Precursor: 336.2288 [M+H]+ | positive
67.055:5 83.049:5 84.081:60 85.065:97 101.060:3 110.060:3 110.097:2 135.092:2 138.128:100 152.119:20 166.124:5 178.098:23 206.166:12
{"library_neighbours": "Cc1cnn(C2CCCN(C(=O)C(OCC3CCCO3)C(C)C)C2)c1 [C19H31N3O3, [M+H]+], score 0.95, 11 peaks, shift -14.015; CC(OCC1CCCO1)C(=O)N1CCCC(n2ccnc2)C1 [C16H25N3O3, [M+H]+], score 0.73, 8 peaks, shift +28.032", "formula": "C18H29N3O3", "diagnostic_ions": "84.081 = tetrahydropyridinium (piperidine type)", "smiles": "CC(C)C(OCC1CCCO1)C(=O)N1CCCC(n2cccn2)C1", "instrument": "Bruker timsTOF Pro 2", "collision_energy": "40 eV", "ccs": "176.2"}
